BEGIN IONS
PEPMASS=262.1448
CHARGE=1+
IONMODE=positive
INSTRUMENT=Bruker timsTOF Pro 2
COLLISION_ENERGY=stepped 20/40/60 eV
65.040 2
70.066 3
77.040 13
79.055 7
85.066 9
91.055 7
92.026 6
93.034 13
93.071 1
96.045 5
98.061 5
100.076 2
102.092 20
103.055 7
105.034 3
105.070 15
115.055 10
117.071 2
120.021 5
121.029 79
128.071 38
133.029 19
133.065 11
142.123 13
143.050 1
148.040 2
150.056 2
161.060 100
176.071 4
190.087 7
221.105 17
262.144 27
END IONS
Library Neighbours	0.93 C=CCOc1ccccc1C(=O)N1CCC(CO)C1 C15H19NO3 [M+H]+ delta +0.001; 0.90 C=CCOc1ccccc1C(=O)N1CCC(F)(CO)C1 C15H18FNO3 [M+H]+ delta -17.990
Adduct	[M+H]+
Neutral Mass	261.1365
Formula	C15H19NO3
Fragments	221.105 C12H15NO3+; 161.060 C10H9O2+; 133.029 C8H5O2+; 128.071 C6H10NO2+; 121.029 C7H5O2+; 105.070 C8H9+; 102.092 C5H12NO+; 77.040 C6H5+
Groups	amide, methoxy, benzene ring
Smiles	C=CCOc1ccccc1C(=O)N1CC(COC)C1
